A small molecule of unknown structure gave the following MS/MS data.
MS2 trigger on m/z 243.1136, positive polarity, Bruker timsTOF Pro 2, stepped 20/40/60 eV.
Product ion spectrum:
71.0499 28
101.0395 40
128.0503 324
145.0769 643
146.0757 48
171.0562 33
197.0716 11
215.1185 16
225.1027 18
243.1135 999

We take [M+H]+, so the intact neutral weighs 243.1136 - 1.0073 = 242.1063 Da.
10 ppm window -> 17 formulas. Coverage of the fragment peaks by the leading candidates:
C14H14N2O2 +3.3 ppm, 96%
C6H18N4O4S +6.0 ppm, 13%
C7H11FN8O +9.7 ppm, 92%
We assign C14H14N2O2, which fits the MS/MS peaks best (+3.3 ppm; RDBE = 9).
Annotated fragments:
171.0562 C10H7N2O+, loss of C4H8O
145.0769 C9H9N2+, loss of C5H6O2
128.0503 C9H6N+, loss of C5H9NO2
Bond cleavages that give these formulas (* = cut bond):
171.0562 *C(=O)Nc1ccc2ccccc2n1
145.0769 *Nc1ccc2ccccc2n1
128.0503 *c1ccc2ccccc2n1
What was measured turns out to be O=C(Nc1ccc2ccccc2n1)C1CCCO1, i.e. C14H14N2O2.
